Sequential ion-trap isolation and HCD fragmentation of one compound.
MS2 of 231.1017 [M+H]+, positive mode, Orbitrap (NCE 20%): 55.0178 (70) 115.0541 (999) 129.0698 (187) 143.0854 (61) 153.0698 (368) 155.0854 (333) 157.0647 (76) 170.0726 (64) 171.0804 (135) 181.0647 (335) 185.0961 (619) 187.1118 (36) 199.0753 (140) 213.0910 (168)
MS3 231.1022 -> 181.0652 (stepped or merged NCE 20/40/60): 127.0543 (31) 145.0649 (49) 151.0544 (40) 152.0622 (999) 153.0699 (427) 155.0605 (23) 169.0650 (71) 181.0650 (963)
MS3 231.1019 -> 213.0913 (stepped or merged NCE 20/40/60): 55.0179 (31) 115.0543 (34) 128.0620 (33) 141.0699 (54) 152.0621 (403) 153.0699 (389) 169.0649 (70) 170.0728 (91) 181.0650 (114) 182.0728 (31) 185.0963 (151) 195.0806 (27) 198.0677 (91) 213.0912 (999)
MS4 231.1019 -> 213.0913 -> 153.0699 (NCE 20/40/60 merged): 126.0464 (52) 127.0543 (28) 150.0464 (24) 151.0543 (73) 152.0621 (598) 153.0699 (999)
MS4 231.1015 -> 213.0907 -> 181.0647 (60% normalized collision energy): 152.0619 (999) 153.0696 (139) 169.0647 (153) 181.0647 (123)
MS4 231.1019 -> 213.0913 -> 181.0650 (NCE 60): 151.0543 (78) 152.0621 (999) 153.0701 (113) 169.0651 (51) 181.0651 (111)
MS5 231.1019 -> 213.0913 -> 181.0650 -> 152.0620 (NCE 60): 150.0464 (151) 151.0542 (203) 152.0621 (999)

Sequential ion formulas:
C14H15O3+ -(CH6O2)-> C13H9O+
C14H15O3+ -(H2O)-> C14H13O2+ -(C2H4O2)-> C12H9+
C14H15O3+ -(H2O)-> C14H13O2+ -(CH4O)-> C13H9O+ -(CHO)-> C12H8+
1. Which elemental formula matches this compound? C14H14O3
2. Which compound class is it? Kavalactones
3. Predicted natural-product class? Shikimates and Phenylpropanoids / Styrylpyrones / Kavalactones and derivatives
4. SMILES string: c1cccc(C=CC2CC(OC)=CC(=O)O2)c1
5. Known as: Kawain
6. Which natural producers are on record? Piper methysticum, Piper majusculum, Piper peltatum and 3 more
